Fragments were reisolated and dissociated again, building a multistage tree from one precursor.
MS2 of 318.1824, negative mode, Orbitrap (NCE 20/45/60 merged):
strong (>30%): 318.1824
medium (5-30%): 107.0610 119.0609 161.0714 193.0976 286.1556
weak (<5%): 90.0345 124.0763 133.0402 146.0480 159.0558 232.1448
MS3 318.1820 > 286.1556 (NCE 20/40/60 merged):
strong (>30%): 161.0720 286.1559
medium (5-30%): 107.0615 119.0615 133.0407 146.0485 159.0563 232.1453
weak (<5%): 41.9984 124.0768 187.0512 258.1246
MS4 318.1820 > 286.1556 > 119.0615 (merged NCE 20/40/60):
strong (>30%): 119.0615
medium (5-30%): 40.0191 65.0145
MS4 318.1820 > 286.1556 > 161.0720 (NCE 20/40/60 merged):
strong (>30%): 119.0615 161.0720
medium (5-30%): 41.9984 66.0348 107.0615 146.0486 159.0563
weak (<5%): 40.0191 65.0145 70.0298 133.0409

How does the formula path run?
C17H24N3O3- -(CH4O)-> C16H20N3O2- -(C9H13NO2)-> C7H7N2-
C17H24N3O3- -(CH4O)-> C16H20N3O2- -(C7H11NO)-> C9H9N2O-
adduct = [M-H]-
formula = C17H25N3O3
smiles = COC(C)C(=O)Nc1cccc(NC(=O)CCC2CCNC2)c1
